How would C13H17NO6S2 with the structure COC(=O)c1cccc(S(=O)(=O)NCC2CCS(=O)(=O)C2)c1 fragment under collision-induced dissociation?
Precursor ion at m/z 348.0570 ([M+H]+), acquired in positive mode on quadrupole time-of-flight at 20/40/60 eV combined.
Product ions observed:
75.023: 6; 77.039: 8; 93.034: 5; 103.018: 6; 105.034: 18; 120.021: 7; 121.029: 7; 135.045: 14; 168.996: 14; 316.031: 100; 318.028: 13
CCS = 169.5
